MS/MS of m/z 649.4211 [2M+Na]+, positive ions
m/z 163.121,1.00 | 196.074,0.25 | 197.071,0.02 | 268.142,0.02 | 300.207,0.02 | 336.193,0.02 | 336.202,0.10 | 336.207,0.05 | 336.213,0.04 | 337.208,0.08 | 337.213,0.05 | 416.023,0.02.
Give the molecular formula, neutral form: C19H27N3O
Precursor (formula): C38H54N6NaO2+
Unsaturation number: 8
Write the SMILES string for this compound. CN1C2CCC1CN(C(=O)NC1CCCc3ccccc31)CC2
Name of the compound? 9-methyl-N-(1,2,3,4-tetrahydronaphthalen-1-yl)-3,9-diazabicyclo[4.2.1]nonane-3-carboxamide
MS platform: Bruker timsTOF Pro 2
Collision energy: 60 eV
Collision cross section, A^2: 251.6
